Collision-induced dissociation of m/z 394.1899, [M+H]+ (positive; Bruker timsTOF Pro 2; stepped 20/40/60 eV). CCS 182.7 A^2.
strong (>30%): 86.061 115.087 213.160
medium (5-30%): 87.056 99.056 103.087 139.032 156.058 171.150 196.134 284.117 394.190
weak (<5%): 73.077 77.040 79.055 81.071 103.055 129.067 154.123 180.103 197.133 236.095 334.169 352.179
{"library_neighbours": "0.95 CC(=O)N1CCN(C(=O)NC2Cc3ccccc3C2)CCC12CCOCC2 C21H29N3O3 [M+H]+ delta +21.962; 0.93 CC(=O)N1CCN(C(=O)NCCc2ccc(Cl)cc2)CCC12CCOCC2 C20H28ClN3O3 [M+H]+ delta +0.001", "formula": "C20H28ClN3O3", "smiles": "CC(=O)N1CCN(C(=O)NCCc2cccc(Cl)c2)CCC12CCOCC2"}
